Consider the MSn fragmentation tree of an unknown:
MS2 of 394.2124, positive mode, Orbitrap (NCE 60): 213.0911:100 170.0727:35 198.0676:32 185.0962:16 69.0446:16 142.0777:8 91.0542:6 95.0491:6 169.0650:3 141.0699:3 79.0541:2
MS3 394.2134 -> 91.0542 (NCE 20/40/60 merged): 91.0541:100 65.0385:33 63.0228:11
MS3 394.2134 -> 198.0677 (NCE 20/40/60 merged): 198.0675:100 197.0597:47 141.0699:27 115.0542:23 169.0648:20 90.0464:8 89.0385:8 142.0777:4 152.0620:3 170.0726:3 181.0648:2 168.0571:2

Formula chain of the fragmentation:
C23H28N3O3+ -(C16H21N3O3)-> C7H7+
C23H28N3O3+ -(C10H18N3O)-> C13H10O2+
Adduct: [M+H]+
Formula: C23H27N3O3
Smiles: COc1ccccc1Oc1ccc(CNC2CC(Cn3ccnc3)CC2O)cc1
